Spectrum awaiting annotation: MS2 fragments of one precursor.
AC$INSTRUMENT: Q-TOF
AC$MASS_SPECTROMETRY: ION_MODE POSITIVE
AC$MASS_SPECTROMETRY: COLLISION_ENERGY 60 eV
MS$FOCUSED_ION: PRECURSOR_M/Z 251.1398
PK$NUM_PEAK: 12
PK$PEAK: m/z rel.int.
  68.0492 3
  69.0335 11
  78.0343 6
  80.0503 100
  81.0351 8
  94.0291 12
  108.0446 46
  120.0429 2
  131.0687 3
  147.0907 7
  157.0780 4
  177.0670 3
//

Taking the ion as [M+H]+, the neutral mass is 251.1398 - 1.0073 = 250.1325 Da.
Got 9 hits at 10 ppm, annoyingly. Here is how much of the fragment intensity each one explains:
C13H18N2O3 +3.1 ppm, 96%
C11H15FN6 -6.8 ppm, 87%
C7H19N6O2P +7.2 ppm, 69%
A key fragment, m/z 81.0351, matches C5H5O+ derived from C13H18N2O3 and has no counterpart in C11H15FN6.
Most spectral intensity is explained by C13H18N2O3; it sits at +3.1 ppm with RDBE 6.
Working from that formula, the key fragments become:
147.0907 C9H11N2+, loss of C4H8O3
108.0446 C6H6NO+, loss of C7H13NO2
94.0291 C5H4NO+, loss of C8H15NO2
81.0351 C5H5O+, loss of C8H14N2O2
80.0503 C5H6N+, loss of C8H13NO3
78.0343 C5H4N+, loss of C8H15NO3
69.0335 C4H5O+, loss of C9H14N2O2
Bond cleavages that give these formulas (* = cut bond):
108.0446 *c1ncoc1C1CC1
80.0503 *CCN(*)C1CC1
Match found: C13H18N2O3 / COCCN(C(=O)c1ncoc1C1CC1)C1CC1
